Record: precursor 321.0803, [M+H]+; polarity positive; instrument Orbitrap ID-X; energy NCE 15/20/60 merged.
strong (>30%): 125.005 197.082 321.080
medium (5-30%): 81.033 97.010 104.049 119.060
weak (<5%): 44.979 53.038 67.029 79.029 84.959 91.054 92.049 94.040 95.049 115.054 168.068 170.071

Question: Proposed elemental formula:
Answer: C17H12N4OS
Question: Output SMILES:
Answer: Oc1ccc(Sc2ccc3nnc(-c4ccccc4)n3n2)cc1
